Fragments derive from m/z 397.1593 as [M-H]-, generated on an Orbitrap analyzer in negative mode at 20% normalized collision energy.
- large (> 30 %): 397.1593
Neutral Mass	398.1664
Candidate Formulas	C22H26N2O3S (+0.4 ppm), C15H32ClN4O2PS (-1.6 ppm), C17H27ClN6OS (+2.6 ppm), C16H29Cl2FN4O2 (+3.6 ppm), C15H29ClFN4O3P (+4.0 ppm); 59 CHNOPSFCl formulas within 5 ppm
Formula	C22H26N2O3S
